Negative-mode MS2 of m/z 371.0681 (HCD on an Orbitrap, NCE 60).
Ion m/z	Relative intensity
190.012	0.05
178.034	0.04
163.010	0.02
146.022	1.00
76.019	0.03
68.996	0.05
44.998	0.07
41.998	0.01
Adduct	[M+HCOO]-
Neutral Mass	326.0701
Precursor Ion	C16H14F3N2O3S-
Fragments	178.034 C9H8NOS-; 146.022 C6H3F3N-; 68.996 CF3-
Formula	C15H13F3N2OS
Rdbe	9
Groups	amide, pyridine, thiophene, trifluoromethyl
Smiles	O=C(NCC1(c2ccsc2)CC1)c1ccc(C(F)(F)F)nc1
